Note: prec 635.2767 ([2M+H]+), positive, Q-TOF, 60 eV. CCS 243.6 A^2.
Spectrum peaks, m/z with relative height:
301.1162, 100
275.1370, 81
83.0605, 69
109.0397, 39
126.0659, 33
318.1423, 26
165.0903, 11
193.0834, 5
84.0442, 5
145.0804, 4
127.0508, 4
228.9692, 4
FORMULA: C14H18F3N3O2
SMILES: NC(=O)c1cc(NC(=O)CC2CCC(C(F)(F)F)CC2)c[nH]1
NAME: 4-{2-[4-(trifluoromethyl)cyclohexyl]acetamido}-1H-pyrrole-2-carboxamide
